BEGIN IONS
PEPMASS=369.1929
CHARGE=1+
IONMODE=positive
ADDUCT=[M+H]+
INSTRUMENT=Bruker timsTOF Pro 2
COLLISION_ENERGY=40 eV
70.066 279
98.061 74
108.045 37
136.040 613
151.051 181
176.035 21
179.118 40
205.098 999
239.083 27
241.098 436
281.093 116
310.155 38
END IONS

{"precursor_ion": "C20H25N4O3+", "fragments": "310.155 C18H20N3O2+, 281.093 C16H13N2O3+, 241.098 C14H13N2O2+, 205.098 C11H13N2O2+, 151.051 C7H7N2O2+, 136.040 C7H6NO2+, 98.061 C5H8NO+, 70.066 C4H8N+", "diagnostic_ions": "70.066 = pyrrolinium (proline/pyrrolidine immonium)", "formula": "C20H24N4O3", "rdbe": "11", "groups": "amide, benzene ring, pyrrolidine", "smiles": "Cn1cc(C(N)=O)cc1C(=O)Nc1ccc(CCC(=O)N2CCCC2)cc1"}
